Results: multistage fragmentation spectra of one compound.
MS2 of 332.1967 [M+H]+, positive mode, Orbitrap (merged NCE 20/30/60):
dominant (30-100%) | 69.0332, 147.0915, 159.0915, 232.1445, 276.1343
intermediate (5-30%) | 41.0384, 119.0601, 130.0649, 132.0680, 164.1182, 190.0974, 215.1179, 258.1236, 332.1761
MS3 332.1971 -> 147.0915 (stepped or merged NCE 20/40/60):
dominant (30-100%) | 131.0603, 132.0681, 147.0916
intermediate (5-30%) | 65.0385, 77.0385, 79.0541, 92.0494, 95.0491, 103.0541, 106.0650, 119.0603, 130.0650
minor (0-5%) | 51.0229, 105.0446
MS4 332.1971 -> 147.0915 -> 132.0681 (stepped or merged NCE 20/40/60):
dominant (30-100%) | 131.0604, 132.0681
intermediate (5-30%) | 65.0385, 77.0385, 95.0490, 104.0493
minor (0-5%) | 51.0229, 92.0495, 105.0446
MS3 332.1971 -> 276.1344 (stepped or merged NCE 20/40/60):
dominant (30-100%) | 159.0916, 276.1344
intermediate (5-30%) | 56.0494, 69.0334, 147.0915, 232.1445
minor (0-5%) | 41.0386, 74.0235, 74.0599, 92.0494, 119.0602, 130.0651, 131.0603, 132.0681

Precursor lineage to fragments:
C18H26N3O3+ -(C9H15NO3)-> C9H11N2+ -(CH3)-> C8H8N2+
C18H26N3O3+ -(C4H8)-> C14H18N3O3+
formula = C18H25N3O3
smiles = CC(C)(C)OC(=O)N1CC(Nc2ccccc2NC(=O)C2CC2)C1
